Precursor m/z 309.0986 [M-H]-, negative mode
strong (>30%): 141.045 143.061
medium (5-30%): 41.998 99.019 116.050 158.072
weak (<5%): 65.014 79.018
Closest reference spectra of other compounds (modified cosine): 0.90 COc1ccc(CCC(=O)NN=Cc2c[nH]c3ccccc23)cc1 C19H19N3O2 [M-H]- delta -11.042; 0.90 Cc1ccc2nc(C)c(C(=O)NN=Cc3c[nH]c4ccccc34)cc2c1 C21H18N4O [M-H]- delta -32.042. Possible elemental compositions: C11H15ClN8O (+0.5 ppm), C15H18O7 (+2.0 ppm), C16H14N4O3 (-2.3 ppm), C13H20F2O4S (+2.7 ppm), C9H14N10OS (-4.5 ppm); 24 CHNOPSFCl formulas within 5 ppm. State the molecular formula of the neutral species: C16H14N4O3. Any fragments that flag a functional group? 41.998 = cyanate. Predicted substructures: amide, benzene ring, indole, furan. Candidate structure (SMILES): O=C(CNC(=O)c1ccco1)NN=Cc1c[nH]c2ccccc12. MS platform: Orbitrap ID-X. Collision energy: NCE 60.
